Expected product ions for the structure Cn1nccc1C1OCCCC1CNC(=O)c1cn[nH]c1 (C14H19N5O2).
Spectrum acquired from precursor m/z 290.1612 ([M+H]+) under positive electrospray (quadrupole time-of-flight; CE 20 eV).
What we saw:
strong (>30%): 167.1185 179.1184 290.1615
medium (5-30%): 95.0248 196.1450
weak (<5%): 97.0653
Ion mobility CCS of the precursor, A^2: 168.3
